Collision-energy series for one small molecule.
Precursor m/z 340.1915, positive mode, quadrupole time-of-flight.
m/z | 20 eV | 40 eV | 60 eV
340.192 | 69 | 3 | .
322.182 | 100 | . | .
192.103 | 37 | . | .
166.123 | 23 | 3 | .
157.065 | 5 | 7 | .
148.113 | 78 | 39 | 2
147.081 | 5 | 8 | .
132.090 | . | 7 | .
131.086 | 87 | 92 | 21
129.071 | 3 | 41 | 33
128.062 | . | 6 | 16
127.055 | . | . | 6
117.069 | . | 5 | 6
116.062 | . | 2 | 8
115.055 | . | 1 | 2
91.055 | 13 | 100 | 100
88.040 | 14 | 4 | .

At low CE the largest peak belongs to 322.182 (C21H24NO2+); by high CE, 91.055 (C7H7+) is largest.
adduct	[M+H]+
formula	C21H25NO3
smiles	CC(NC(=O)C1(O)CCc2ccccc2C1)C(O)Cc1ccccc1
